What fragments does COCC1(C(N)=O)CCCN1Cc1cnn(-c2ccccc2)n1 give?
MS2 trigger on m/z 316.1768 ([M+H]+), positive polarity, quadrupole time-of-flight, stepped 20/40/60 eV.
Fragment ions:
  158.0721, 100 <C9H8N3+>
  271.1558, 91 <C15H19N4O+>
  103.0550, 82
  77.0389, 24 <C6H5+>
  316.1772, 20 <C16H22N5O2+>
  98.0608, 9 <C5H8NO+>
  284.1501, 9 <C15H18N5O+>
  113.0842, 8
  239.1292, 3 <C14H15N4+>
  198.1027, 3 <C12H12N3+>
  131.0609, 3
  91.0421, 2 <C6H5N+>
